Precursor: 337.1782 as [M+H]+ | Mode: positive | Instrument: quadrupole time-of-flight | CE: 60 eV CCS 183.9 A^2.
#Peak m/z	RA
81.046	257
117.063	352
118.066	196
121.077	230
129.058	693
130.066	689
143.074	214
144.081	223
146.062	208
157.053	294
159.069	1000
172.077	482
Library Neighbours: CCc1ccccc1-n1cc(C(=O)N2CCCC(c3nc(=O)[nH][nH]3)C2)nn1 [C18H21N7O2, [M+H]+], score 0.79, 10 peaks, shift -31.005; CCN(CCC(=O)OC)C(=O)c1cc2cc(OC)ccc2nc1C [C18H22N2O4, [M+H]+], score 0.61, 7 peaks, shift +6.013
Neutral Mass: 336.1699
Formula: C18H20N6O
Rdbe: 12
Name: 1-(2-ethylphenyl)-4-[3-(1H-pyrazol-5-yl)pyrrolidine-1-carbonyl]-1H-1,2,3-triazole
Smiles: c1cccc(CC)c1-n1cc(C(=O)N2CCC(c3ccn[nH]3)C2)nn1
